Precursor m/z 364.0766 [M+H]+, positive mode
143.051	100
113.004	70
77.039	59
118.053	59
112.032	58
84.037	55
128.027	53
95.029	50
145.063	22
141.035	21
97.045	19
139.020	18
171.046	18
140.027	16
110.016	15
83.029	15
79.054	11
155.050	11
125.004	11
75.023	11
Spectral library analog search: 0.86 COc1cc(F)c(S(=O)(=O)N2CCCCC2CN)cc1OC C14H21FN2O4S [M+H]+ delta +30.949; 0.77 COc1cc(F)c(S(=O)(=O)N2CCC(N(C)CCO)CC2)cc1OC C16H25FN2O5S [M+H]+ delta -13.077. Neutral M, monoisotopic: 363.0689. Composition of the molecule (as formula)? C16H14FN3O4S. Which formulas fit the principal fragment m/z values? 155.050 C8H8FO2+, 143.051 C7H8FO2+, 141.035 C7H6FO2+, 139.020 C7H4FO2+, 97.045 C6H6F+, 95.029 C6H4F+, 77.039 C6H5+. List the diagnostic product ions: 77.039 = phenyl. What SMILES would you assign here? COc1cc(F)c(S(=O)(=O)Nc2cnc3ccccc3n2)cc1OC. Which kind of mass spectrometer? Bruker timsTOF Pro 2. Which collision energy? 60 eV. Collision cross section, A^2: 180.8.
